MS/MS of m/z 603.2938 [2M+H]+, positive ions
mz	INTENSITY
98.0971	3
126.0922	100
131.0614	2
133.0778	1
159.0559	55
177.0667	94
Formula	C16H19N3O3
Precursor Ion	C32H39N6O6+
Smiles	Cn1cnc2cc(C(=O)OCCN3CCCCC3=O)ccc21
Instrument	Bruker timsTOF Pro 2
Collision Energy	60 eV
Ccs	240.8
